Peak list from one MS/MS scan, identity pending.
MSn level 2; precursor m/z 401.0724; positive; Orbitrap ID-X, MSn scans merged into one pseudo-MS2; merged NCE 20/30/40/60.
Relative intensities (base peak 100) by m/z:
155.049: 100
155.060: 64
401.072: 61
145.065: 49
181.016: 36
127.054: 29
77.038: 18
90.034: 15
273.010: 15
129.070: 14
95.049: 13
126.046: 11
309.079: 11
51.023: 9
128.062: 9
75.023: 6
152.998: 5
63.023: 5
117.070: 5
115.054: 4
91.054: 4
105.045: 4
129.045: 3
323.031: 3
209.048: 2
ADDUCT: [M+H]+
NEUTRAL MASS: 400.0648
PRECURSOR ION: C20H18ClN2O3S+
FRAGMENTS: 181.016 C8H6ClN2O+; 155.049 C11H7O+; 127.054 C10H7+; 90.034 C6H4N+; 77.038 C6H5+
DIAGNOSTIC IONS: 77.038 = phenyl
FORMULA: C20H17ClN2O3S
RDBE: 13
GROUPS: amide, aniline nitrogen, sulfonamide, benzene ring, aryl chloride
SMILES: O=C(Nc1ccc(Cl)c(N2CCCS2(=O)=O)c1)c1cccc2ccccc12
